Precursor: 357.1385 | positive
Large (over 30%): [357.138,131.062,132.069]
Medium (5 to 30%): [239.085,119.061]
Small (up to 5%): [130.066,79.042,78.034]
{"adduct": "[M+H]+", "neutral_mass": "356.1307", "candidate_formulas": "C18H20N4O2S (+1.5 ppm), C15H27ClFO4P (-2.0 ppm), C21H22FO2P (-8.2 ppm); 84 CHNOPSFCl formulas within 10 ppm", "formula": "C18H20N4O2S", "precursor_ion": "C18H21N4O2S+", "fragments": "239.085 C11H15N2O2S+, 132.069 C8H8N2+, 131.062 C8H7N2+, 130.066 C9H8N+, 119.061 C7H7N2+", "groups": "aniline nitrogen, sulfonamide, benzene ring, pyridine, imidazole", "smiles": "C(C)NS(=O)(=O)c1ccc2c(c1)N(Cc1cnc3ccccn13)CC2", "instrument": "Bruker timsTOF Pro 2", "collision_energy": "stepped 20/40/60 eV", "ccs": "182.2"}
